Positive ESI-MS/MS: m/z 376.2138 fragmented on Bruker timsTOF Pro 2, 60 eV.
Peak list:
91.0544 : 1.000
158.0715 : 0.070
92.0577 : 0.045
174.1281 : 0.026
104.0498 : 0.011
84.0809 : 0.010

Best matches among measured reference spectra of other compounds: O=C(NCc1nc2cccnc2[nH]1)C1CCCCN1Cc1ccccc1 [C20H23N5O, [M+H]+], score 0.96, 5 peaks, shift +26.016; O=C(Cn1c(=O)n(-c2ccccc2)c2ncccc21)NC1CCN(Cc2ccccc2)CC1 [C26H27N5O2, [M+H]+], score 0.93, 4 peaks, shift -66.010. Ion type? [M+H]+. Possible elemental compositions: C22H25N5O (+1.6 ppm), C11H27F2N7O5 (+6.3 ppm), C15H32ClF2N3O3 (-9.3 ppm); 44 CHNOPSFCl formulas within 10 ppm. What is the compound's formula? C22H25N5O. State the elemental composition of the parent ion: C22H26N5O+. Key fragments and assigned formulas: 158.0715 C9H8N3+, 91.0544 C7H7+. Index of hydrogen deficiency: 13. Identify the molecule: 1-benzyl-N-{[3-(1H-1,2,4-triazol-1-yl)phenyl]methyl}piperidine-3-carboxamide. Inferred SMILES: c1(CN2CCCC(C(=O)NCc3cccc(-n4cncn4)c3)C2)ccccc1.
